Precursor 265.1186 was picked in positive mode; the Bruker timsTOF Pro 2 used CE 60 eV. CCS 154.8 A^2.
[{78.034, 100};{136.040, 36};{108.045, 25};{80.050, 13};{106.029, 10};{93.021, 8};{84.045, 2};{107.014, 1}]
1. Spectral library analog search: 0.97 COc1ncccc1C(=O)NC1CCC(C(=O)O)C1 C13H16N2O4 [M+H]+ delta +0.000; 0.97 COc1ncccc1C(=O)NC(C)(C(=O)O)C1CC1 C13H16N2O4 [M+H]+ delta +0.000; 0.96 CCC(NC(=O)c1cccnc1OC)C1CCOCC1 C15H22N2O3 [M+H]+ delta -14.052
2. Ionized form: [M+H]+
3. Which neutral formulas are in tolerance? C13H22ClFS (-0.6 ppm), C13H16N2O4 (+1.2 ppm), C8H16F4N2O3 (+6.1 ppm); 17 CHNOPSFCl formulas within 10 ppm
4. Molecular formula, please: C13H16N2O4
5. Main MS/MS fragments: 136.040 C7H6NO2+; 108.045 C6H6NO+; 106.029 C6H4NO+; 93.021 C5H3NO+; 80.050 C5H6N+; 78.034 C5H4N+
6. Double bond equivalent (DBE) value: 7
7. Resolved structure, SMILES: COc1ncccc1C(=O)NC1(C(=O)O)CCCC1
